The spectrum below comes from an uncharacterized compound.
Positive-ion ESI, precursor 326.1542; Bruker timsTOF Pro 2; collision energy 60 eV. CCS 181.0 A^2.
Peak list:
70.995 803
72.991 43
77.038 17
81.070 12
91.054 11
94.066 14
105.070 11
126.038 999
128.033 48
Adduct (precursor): [M+H]+. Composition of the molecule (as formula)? C15H23N3O3S. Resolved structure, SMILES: CCc1nc(CNC(=O)NC2CCOC3(CCOC3)C2)cs1.
